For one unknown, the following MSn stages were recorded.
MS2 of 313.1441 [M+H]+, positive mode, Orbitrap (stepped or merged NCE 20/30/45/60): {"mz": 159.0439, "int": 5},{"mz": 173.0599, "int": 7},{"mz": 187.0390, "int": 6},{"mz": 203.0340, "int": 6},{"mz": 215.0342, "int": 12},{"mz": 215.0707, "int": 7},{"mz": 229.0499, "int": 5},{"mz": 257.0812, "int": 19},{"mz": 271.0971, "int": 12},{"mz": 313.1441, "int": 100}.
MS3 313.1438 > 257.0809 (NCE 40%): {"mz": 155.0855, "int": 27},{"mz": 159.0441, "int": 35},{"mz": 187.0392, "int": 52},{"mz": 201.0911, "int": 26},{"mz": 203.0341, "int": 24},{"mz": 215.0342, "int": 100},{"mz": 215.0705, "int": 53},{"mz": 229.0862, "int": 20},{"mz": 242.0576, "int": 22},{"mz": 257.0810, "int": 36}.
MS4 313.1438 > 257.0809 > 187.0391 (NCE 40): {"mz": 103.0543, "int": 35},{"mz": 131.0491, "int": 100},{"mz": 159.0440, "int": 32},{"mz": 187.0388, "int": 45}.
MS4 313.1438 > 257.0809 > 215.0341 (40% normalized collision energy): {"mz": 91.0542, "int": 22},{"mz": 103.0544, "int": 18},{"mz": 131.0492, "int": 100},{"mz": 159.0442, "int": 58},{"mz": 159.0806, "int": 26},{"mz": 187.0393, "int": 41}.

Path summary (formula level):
C19H21O4+ -(C4H8)-> C15H13O4+ -(C4H6O)-> C11H7O3+
C19H21O4+ -(C4H8)-> C15H13O4+ -(C3H6)-> C12H7O4+
What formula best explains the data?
C19H20O4
Class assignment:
Pyranocoumarins
Putative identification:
nor-Dentatin
Connectivity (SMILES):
C=CC(C)(C)c1c2c(c(O)c3ccc(=O)oc13)C=CC(C)(C)O2
What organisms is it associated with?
Clausena excavata, Citrus trifoliata, among others
